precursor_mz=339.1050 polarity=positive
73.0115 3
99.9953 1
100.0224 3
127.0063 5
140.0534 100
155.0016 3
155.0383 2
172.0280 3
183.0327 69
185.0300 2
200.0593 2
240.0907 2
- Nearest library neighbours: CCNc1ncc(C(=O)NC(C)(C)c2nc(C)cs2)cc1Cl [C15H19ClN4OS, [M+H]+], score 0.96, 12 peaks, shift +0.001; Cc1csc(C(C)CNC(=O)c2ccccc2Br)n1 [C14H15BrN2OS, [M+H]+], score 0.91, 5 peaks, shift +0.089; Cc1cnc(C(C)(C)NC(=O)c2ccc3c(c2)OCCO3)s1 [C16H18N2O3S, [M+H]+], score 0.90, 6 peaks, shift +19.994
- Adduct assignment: [M+H]+
- Formulas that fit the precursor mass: C15H19ClN4OS (+2.7 ppm), C8H13F3N10S (-6.0 ppm), C12H23ClN4OS2 (-7.3 ppm), C18H17F3OS (+7.4 ppm); 88 CHNOPSFCl formulas within 10 ppm
- Top-ranked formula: C15H19ClN4OS
- Ion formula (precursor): C15H20ClN4OS+
- What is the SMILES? CCNc1ncc(C(=O)NC(C)(C)c2ncc(C)s2)cc1Cl
- Instrument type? Bruker timsTOF Pro 2
- Collision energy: 40 eV
- Collision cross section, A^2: 184.4
